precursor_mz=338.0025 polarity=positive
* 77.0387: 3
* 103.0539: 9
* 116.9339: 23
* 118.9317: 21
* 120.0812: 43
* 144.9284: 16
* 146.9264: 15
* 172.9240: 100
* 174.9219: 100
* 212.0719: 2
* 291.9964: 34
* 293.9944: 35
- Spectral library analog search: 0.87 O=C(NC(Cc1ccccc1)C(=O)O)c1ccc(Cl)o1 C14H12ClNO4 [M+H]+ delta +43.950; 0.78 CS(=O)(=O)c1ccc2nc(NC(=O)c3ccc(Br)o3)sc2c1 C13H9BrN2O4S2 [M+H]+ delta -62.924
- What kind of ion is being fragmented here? [M+H]+
- Write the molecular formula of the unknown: C14H12BrNO4
- Identify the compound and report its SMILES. O=C(NC(Cc1ccccc1)C(=O)O)c1coc(Br)c1
- Instrument: Bruker timsTOF Pro 2
- Energy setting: stepped 20/40/60 eV
- Collision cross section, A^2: 162.7
